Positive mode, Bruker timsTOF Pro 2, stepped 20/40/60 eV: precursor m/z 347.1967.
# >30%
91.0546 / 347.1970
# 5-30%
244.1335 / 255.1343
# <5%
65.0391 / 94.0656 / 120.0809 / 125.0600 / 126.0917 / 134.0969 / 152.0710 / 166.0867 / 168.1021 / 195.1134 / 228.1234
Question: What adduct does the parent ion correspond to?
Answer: [M+H]+
Question: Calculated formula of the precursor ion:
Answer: C19H27N2O4+
Question: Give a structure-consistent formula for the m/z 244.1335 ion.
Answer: C15H18NO2+
Question: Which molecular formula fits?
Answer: C19H26N2O4
Question: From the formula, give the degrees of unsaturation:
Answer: 8
Question: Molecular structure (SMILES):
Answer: COC(=O)C(C)NC(=O)C1CN(Cc2ccccc2)CC12CCOC2
